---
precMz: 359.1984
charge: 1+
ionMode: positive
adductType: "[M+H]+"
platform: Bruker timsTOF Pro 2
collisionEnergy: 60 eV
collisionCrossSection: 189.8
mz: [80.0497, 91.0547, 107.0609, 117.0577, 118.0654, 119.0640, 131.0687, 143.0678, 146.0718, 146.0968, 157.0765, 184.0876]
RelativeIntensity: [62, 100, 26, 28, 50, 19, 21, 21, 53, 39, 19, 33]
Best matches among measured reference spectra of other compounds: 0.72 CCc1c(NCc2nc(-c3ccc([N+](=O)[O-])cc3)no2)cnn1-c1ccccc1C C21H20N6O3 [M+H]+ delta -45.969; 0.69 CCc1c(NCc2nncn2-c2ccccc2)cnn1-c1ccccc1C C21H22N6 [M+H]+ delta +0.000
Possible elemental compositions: C14H28F2N2O6 (-1.2 ppm), C21H22N6 (+1.5 ppm), C20H26F4O (-2.4 ppm), C20H29F3S (-8.6 ppm), C13H23FN8O3 (+9.5 ppm); 53 CHNOPSFCl formulas within 10 ppm
MolecularFormula: C21H22N6
Which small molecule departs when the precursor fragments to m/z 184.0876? C10H13N3
Identify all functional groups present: benzene ring, pyrazole
Report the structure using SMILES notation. CCc1c(NCc2ncnn2-c2ccccc2)cnn1-c1ccccc1C
